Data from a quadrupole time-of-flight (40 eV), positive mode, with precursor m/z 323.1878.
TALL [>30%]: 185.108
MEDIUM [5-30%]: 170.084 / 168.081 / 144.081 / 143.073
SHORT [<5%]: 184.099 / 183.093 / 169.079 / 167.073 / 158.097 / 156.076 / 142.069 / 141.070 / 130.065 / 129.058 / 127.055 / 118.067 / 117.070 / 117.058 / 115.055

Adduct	[M+H]+
Neutral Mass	322.1794
Candidate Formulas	C17H27N2O2P (-1.5 ppm), C19H22N4O (+3.6 ppm), C11H26N6O3S (+5.6 ppm), C16H28F2O2S (+8.4 ppm); 23 CHNOPSFCl formulas within 10 ppm
Formula	C19H22N4O
Rdbe	11
Groups	amide; nitrile; benzene ring; pyrazole
Smiles	c1(-n2nc(C)cc2C)ccccc1CNC(=O)C1(C#N)CCCC1
Name	1-cyano-N-{[2-(3,5-dimethyl-1H-pyrazol-1-yl)phenyl]methyl}cyclopentane-1-carboxamide
